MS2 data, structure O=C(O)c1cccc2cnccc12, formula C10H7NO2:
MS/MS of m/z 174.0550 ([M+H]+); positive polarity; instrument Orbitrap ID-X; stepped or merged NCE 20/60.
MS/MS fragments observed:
[174.0550,100], [146.0600,6], [130.0649,25], [129.0571,7], [128.0493,9], [103.0540,25], [95.0489,10], [77.0383,3]
